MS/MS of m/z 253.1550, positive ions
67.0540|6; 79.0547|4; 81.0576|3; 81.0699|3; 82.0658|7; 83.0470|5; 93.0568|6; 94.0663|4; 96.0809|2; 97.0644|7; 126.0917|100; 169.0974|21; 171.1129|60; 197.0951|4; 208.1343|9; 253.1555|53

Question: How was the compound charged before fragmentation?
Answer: [M+H]+
Question: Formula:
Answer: C13H20N2O3
Question: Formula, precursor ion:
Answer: C13H21N2O3+
Question: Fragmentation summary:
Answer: 171.1129 C8H15N2O2+; 169.0974 C8H13N2O2+; 126.0917 C7H12NO+
Question: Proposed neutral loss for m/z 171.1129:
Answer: C5H6O
Question: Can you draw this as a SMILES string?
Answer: NC(=O)C12CCOCC1CN(C(=O)CC1CC1)C2
Question: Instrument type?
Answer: Bruker timsTOF Pro 2
Question: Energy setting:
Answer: 20/40/60 eV combined
Question: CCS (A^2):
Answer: 155.5
